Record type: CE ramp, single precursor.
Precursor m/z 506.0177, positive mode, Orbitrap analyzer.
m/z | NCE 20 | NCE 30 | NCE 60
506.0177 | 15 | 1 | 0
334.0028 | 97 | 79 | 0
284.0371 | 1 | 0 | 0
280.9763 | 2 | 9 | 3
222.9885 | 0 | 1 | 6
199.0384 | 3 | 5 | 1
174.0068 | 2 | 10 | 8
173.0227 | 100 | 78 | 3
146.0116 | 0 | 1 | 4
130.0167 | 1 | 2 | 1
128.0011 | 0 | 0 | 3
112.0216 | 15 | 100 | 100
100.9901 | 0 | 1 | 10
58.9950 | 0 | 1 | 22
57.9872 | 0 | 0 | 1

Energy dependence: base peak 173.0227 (C5H6ClN4O+) at low CE -> 112.0216 (C5H6NS+) at high CE.
- PRECURSOR_TYPE: [M+H]+
- Fragment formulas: 173.0227 C5H6ClN4O+, 112.0216 C5H6NS+
- Deduce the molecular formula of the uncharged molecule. C17H12Cl2F3N7O2S
- Identify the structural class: Diazines / Pyrimidines and pyrimidine derivatives
- Identify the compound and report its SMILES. CC(NC(=O)c1ncnc(N)c1Cl)c1ncc(C(=O)Nc2cc(C(F)(F)F)c(Cl)cn2)s1
